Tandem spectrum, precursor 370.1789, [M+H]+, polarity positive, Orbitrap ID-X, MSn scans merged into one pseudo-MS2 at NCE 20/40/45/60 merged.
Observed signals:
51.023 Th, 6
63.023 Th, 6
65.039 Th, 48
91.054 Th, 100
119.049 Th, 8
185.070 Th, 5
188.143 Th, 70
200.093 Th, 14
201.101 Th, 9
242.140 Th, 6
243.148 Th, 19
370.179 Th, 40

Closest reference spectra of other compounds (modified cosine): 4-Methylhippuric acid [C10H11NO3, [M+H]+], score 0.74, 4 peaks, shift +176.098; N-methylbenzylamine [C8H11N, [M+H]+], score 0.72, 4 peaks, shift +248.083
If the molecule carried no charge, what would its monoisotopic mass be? 369.1720
What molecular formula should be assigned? C20H24ClN5
Precursor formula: C20H25ClN5+
What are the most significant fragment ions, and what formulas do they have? 243.148 C13H17N5+; 200.093 C10H10N5+; 188.143 C13H18N+; 91.054 C7H7+; 65.039 C5H5+
Marker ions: 91.054 = benzyl/tropylium
Canonical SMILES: CC1CCN(Cc2ccccc2)CC1N(C)c1nc(Cl)nc2[nH]ccc12
